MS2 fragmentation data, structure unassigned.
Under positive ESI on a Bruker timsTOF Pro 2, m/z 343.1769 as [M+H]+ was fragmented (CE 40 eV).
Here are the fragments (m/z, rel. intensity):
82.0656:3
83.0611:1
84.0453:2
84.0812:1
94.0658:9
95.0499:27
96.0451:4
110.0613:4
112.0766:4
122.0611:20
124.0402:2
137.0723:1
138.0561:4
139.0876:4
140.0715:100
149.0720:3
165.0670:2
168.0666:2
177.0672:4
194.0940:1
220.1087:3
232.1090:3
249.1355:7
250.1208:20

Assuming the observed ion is [M+H]+, M is 343.1769 - 1.0073 = 342.1696 Da.
Filtering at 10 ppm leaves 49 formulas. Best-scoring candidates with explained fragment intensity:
C11H22N10OS -0.7 ppm, 100%
C18H22N4O3 +1.3 ppm, 100%
C15H23FN4O4 -2.1 ppm, 100%
C16H27N2O4P -3.6 ppm, 100%
Fragment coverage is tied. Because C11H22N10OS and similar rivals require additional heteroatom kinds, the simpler C18H22N4O3 is chosen (+1.3 ppm; RDBE 10).
Fragment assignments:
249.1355 C12H17N4O2+, loss of C6H6O
177.0672 C9H9N2O2+, loss of C9H14N2O
139.0876 C7H11N2O+, loss of C11H12N2O2
138.0561 C7H8NO2+, loss of C11H15N3O
122.0611 C7H8NO+, loss of C11H15N3O2
112.0766 C6H10NO+, loss of C12H13N3O2
110.0613 C6H8NO+, loss of C12H15N3O2
95.0499 C6H7O+, loss of C12H16N4O2
94.0658 C6H8N+, loss of C12H15N3O3
Putative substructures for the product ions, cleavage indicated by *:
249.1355 *N1CC(N2CC(c3nc(C4CC4)no3)CC2=O)C1
177.0672 *CC(CC(*)=O)c1nc(C2CC2)no1
139.0876 *C1CC(=O)N(C2CN(*)C2)C1
112.0766 *N(*)C(=O)C=C1CCC1
On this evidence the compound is 1-[1-(2-cyclobutylideneacetyl)azetidin-3-yl]-4-(3-cyclopropyl-1,2,4-oxadiazol-5-yl)pyrrolidin-2-one (C18H22N4O3), SMILES n1c(C2CC2)noc1C1CC(=O)N(C2CN(C(=O)C=C3CCC3)C2)C1.
